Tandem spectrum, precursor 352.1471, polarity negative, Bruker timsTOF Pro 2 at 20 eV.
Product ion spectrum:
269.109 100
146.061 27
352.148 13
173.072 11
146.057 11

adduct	[M-H]-
formula	C20H20FN3O2
rdbe	12
name	N-cyclopropyl-2-(4-fluorophenyl)-2-[(2-oxo-1,2,3,4-tetrahydroquinolin-7-yl)amino]acetamide
smiles	O=C1CCc2ccc(NC(C(=O)NC3CC3)c3ccc(F)cc3)cc2N1
